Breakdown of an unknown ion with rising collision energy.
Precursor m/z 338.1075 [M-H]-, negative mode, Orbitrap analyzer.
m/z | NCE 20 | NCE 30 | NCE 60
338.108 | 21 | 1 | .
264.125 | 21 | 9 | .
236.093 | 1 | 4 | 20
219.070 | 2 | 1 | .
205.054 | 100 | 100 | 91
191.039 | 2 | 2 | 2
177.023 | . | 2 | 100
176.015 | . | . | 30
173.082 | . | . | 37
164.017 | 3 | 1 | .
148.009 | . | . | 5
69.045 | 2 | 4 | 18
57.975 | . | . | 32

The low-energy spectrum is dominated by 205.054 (C9H9N4S-), the high-energy spectrum by 177.023 (C7H5N4S-).
Deduce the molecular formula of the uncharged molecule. C17H17N5OS
Enter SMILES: C(=O)(CSc1nnc(-c2cccnc2)n1CC)Nc1ccccc1
